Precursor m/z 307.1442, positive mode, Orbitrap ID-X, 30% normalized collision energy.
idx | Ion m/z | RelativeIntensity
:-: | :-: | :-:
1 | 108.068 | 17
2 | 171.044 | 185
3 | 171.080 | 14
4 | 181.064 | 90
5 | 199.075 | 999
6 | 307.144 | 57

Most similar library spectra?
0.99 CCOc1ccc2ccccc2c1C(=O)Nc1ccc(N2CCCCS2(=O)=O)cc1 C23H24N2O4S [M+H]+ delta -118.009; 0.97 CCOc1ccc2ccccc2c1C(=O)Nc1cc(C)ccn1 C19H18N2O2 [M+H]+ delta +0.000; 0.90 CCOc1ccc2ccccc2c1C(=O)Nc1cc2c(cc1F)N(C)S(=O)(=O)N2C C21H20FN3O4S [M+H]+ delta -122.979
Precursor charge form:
[M+H]+
Write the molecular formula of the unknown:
C19H18N2O2
Parent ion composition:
C19H19N2O2+
SMILES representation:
CCOc1ccc2ccccc2c1C(=O)NCc1cccnc1
